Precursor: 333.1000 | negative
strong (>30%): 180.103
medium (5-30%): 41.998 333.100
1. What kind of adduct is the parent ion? [M-H]-
2. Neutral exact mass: 334.1084
3. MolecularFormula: C17H19ClN2O3
4. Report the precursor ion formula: C17H18ClN2O3-
5. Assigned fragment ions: 180.103 C10H14NO2-; 41.998 CNO-
6. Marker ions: 41.998 = cyanate
7. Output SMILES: CC12CCC(C(=O)N(NC(=O)c3ccccc3Cl)C1=O)C2(C)C
8. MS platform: Orbitrap ID-X, MSn scans merged into one pseudo-MS2
9. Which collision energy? merged NCE 20/40/45/60
